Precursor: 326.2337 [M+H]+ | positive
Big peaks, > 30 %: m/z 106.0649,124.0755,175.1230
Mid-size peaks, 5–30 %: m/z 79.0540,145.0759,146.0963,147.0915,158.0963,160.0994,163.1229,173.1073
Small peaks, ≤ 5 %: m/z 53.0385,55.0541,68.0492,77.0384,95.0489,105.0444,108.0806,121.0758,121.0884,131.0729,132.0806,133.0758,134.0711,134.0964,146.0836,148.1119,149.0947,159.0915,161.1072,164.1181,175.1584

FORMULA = C19H27N5
GROUPS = pyridine, pyrrolidine, pyrimidine
SMILES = Cc1ccc(CNc2nccc(C(C)(C)C)n2)c(N2CCCC2)n1
INSTRUMENT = Orbitrap ID-X
COLLISION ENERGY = NCE 60%
